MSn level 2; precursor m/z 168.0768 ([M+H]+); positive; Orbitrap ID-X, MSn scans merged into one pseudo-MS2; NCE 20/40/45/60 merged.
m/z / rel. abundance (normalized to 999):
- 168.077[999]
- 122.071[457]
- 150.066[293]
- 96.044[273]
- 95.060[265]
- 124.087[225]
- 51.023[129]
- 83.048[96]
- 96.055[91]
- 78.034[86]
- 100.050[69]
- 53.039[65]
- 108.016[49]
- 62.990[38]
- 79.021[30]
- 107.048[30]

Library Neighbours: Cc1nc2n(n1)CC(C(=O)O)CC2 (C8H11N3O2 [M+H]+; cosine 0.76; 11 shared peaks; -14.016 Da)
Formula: C7H9N3O2
Fragments: 150.066 C7H8N3O+; 124.087 C6H10N3+; 122.071 C6H8N3+; 96.055 C4H6N3+; 95.060 C5H7N2+; 83.048 C3H5N3+; 53.039 C4H5+; 51.023 C4H3+
Neutral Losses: H2O (water) to 150.066, CO2 (carbon dioxide) to 124.087, CH2O2 (formic acid (or H2O + CO)) to 122.071
Rdbe: 5
Smiles: O=C(O)C1CCc2nncn2C1
